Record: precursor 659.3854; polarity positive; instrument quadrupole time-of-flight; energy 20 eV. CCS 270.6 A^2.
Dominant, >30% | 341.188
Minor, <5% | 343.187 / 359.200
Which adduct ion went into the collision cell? [2M+Na]+
Proposed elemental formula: C15H30N2O3S
